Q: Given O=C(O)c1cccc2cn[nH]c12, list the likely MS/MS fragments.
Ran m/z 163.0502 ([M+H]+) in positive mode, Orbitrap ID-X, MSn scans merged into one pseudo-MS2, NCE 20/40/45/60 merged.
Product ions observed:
63.0228(19)
64.0181(20)
81.0333(11)
90.0337(67)
108.0443(3)
117.0447(62)
135.0552(4)
145.0396(23)
163.0502(100)
